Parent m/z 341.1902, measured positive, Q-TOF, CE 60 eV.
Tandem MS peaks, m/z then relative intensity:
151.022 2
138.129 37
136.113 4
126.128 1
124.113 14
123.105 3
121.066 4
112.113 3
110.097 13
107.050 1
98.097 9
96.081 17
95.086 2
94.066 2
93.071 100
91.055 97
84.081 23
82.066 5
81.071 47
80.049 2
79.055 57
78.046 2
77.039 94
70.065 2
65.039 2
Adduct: [M+H]+
Precursor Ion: C17H29N2O3S+
Formula: C17H28N2O3S
Rdbe: 5
Groups: amide, tertiary amine, piperidine
Smiles: O=C(NCC1CCCCN1C1CC1)C1CC12CCS(=O)(=O)CC2
